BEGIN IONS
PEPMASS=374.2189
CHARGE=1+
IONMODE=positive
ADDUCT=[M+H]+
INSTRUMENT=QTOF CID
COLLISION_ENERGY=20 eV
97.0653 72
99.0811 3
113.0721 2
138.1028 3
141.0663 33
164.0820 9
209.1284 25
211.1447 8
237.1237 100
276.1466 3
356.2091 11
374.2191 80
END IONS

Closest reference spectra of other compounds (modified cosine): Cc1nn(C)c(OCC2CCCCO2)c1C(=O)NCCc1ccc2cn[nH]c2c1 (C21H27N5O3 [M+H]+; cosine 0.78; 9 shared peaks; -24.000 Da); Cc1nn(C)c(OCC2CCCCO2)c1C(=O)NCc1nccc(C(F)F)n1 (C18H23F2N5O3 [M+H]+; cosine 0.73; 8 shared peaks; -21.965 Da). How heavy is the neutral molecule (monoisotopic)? 373.2114. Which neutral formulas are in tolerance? C19H27N5O3 (+0.6 ppm), C14H28ClN9O (+2.9 ppm), C17H26F3N5O (+7.2 ppm); 42 CHNOPSFCl formulas within 10 ppm. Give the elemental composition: C19H27N5O3. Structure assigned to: N-[(2,6-dimethylpyrimidin-4-yl)methyl]-1,3-dimethyl-5-[(oxan-2-yl)methoxy]-1H-pyrazole-4-carboxamide. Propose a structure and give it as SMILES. Cc1cc(CNC(=O)c2c(C)nn(C)c2OCC2CCCCO2)nc(C)n1.
